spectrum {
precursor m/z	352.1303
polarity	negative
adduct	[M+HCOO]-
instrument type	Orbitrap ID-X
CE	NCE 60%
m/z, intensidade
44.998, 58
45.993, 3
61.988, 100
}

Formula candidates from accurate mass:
C18H17N3O2 (+0.1 ppm), C10H18F5N3O2 (+0.6 ppm), C10H19ClFN7O (-0.9 ppm), C12H22ClF4NO (-1.7 ppm), C13H17F4N3O (+4.3 ppm); 16 CHNOPSFCl formulas within 5 ppm
Write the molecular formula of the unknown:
C18H17N3O2
